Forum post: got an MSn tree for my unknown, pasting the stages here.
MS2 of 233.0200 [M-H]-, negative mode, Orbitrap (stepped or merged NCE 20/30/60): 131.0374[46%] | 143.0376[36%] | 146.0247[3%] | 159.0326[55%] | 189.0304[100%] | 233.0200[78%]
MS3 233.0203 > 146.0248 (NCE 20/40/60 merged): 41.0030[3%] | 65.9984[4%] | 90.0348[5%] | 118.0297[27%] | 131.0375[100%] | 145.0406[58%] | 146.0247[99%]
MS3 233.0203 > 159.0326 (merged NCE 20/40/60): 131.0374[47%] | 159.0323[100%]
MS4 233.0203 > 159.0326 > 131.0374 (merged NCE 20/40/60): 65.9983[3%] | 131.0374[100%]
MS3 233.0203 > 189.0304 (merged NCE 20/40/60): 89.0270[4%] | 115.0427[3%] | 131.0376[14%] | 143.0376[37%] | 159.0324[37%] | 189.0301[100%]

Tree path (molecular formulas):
C10H5N2O5- -(CNO3)-> C9H5NO2- -(CO)-> C8H5NO-
C10H5N2O5- -(CO2)-> C9H5N2O3-
{"formula": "C10H6N2O5", "class": "Quinoline carboxylic acids", "smiles": "O=C(O)c1c[nH]c2c([N+](=O)[O-])cccc2c1=O"}
